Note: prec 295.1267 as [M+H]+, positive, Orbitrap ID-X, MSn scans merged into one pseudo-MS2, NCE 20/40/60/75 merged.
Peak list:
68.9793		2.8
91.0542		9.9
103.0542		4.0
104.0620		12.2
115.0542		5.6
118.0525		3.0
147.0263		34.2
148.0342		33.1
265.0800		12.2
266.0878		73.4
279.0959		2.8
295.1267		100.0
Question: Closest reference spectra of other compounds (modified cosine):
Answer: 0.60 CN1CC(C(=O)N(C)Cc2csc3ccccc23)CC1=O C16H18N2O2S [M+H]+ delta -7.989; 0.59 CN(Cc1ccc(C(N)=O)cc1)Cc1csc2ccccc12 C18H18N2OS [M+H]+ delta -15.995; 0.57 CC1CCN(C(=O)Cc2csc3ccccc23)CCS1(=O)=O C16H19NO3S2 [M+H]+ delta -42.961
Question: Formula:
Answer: C18H18N2S
Question: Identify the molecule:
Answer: Fatostatin
Question: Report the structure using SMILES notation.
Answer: CCCc1cc(-c2nc(-c3ccc(C)cc3)cs2)ccn1
